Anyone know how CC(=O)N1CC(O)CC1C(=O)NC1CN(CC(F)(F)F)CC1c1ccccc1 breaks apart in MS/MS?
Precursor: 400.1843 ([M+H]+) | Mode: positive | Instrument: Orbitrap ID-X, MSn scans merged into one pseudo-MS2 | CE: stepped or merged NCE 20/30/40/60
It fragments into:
41.0386,5
43.0179,21
58.0651,15
68.0494,51
86.0599,100
128.0619,6
128.0704,39
156.0653,10
